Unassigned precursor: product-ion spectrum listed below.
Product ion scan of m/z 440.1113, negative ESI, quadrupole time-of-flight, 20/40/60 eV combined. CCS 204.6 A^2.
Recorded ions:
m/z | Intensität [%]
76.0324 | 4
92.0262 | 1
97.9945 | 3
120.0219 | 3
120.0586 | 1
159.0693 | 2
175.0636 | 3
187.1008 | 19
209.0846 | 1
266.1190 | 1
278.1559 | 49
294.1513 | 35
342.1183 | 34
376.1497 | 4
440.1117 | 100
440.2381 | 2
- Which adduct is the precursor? [M-H]-
- Neutral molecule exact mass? 441.1181
- Formula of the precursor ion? C22H22N3O3S2-
- Assign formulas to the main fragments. 342.1183 C19H20NO3S-, 278.1559 C19H20NO-, 187.1008 C12H13NO-
- Any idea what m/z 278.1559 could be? C19H20NO-
- Assign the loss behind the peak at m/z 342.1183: C3H2N2S
- Give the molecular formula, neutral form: C22H23N3O3S2
- Determine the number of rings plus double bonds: 13
- What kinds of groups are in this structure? amide; aniline nitrogen; sulfonamide; benzene ring; thiazole
- What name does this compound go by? N-benzyl-N-(cyclobutylmethyl)-4-[(1,3-thiazol-2-yl)sulfamoyl]benzamide
- Structure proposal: O=C(c1ccc(S(=O)(=O)Nc2nccs2)cc1)N(Cc1ccccc1)CC1CCC1
